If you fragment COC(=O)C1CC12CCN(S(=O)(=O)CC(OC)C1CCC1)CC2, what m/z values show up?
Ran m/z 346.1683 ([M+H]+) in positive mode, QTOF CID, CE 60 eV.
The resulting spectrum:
81.071 <100> "C6H9+"
79.055 <73> "C6H7+"
77.039 <25> "C6H5+"
109.065 <10> "C7H9O+"
91.055 <10> "C7H7+"
93.070 <7> "C7H9+"
110.097 <6> "C7H12N+"
108.081 <6> "C7H10N+"
94.066 <4> "C6H8N+"
99.080 <4> "C6H11O+"
93.058 <3> "C6H7N+"
82.066 <3> "C5H8N+"
120.080 <3> "C8H10N+"
95.074 <2> "C6H9N+"
96.082 <2> "C6H10N+"
80.050 <2> "C5H6N+"
Ion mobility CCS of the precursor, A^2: 179.5
